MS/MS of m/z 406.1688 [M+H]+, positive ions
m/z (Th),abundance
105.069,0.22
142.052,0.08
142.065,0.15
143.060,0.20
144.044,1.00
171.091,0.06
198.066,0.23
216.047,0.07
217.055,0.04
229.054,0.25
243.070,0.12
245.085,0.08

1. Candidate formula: C22H23N5OS
2. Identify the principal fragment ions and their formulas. 229.054 C11H9N4S+; 142.065 C10H8N+; 105.069 C8H9+
3. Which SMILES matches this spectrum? CCn1c(SCC(=O)NCCc2ccccc2)nnc1-c1c[nH]c2ccccc12
4. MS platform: Orbitrap ID-X
5. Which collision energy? NCE 60%
